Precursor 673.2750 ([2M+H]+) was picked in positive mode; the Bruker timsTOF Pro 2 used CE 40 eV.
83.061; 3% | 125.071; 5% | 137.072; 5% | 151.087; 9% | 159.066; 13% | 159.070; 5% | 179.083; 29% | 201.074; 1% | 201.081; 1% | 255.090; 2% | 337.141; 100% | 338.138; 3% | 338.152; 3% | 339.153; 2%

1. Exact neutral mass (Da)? 336.1335
2. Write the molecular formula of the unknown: C17H16N6O2
3. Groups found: benzene ring; pyrazole
4. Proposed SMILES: c1ccc2c(-c3noc(CCCc4nc(C5CC5)no4)n3)n[nH]c2c1
